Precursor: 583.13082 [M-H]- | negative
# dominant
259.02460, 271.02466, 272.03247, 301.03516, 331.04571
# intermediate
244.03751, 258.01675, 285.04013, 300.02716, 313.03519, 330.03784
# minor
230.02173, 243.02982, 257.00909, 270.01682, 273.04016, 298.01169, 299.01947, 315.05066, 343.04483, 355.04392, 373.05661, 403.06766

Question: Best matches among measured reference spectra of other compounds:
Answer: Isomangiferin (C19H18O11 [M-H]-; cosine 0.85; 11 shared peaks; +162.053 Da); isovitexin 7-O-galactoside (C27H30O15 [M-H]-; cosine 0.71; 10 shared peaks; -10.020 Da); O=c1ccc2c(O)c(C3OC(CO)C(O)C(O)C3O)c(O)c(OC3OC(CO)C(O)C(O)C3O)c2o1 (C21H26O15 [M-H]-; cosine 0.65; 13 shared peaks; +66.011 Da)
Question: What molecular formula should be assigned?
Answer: C25H28O16
Question: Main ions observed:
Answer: 331.04571 C16H11O8-; 301.03516 C15H9O7-; 259.02460 C13H7O6-
Question: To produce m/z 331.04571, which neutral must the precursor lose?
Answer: C9H16O8
Question: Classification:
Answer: Organoheterocyclic compounds > Benzopyrans
Question: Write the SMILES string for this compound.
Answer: O=c1c2cc(OC3OC(CO)C(O)C(O)C3O)c(O)cc2oc2cc(O)c(C3OC(CO)C(O)C(O)C3O)c(O)c12
Question: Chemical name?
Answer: Neomangiferin
Question: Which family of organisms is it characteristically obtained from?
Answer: Gentianaceae
Question: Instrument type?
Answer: Orbitrap ID-X
Question: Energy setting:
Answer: NCE 60%
